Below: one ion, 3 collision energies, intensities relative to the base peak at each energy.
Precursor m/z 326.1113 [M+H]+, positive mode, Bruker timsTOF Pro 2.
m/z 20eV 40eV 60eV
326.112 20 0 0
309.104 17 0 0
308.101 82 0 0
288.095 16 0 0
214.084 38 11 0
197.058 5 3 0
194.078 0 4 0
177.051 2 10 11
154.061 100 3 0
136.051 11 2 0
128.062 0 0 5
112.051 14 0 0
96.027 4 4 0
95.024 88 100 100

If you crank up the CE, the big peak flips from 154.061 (C6H8N3O2+) to 95.024 (C4H3N2O+).
Question: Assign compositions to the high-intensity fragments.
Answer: 308.101 C15H13F3N3O+, 288.095 C15H12F2N3O+, 214.084 C11H11F3N+, 177.051 C11H7F2+, 154.061 C6H8N3O2+, 136.051 C6H6N3O+, 112.051 C4H6N3O+, 95.024 C4H3N2O+
Question: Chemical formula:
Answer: C15H14F3N3O2
Question: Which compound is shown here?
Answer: 1-(1H-pyrazole-3-carbonyl)-5-[4-(trifluoromethyl)phenyl]pyrrolidin-3-ol
Question: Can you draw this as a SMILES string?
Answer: c1cc(C(F)(F)F)ccc1C1CC(O)CN1C(=O)c1cc[nH]n1
